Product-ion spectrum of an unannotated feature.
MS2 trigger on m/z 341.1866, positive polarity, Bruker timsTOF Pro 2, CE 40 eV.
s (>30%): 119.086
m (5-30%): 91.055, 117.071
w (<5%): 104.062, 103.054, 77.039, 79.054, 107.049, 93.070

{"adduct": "[M+H]+", "formula": "C20H24N2O3", "smiles": "CCc1ccc(CN(C)C(=O)CNC(=O)COc2ccccc2)cc1"}
